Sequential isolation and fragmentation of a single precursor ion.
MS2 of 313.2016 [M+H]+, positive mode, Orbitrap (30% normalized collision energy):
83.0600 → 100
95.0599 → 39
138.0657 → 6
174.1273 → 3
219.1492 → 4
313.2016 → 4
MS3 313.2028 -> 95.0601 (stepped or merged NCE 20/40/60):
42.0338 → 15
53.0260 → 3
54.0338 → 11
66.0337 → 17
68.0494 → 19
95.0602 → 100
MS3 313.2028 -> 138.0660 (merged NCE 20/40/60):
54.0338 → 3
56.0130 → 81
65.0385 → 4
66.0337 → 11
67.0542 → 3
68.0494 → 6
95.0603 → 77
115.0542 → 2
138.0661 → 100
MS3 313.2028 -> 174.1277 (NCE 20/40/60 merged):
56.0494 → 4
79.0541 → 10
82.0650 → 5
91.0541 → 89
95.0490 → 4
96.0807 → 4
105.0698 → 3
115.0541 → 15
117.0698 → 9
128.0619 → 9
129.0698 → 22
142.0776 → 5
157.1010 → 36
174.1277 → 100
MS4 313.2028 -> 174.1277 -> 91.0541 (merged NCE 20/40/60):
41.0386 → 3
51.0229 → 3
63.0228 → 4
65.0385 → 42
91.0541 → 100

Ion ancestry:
C18H25N4O+ -(C13H18N2O)-> C5H7N2+
C18H25N4O+ -(C12H17N)-> C6H8N3O+
C18H25N4O+ -(C6H9N3O)-> C12H16N+ -(C5H9N)-> C7H7+
Formula	C18H24N4O
Name	3-[(3-methyl-1H-pyrazol-4-yl)methyl]-1-(4-phenylcyclohexyl)urea
Smiles	[nH]1ncc(CNC(=O)NC2CCC(c3ccccc3)CC2)c1C
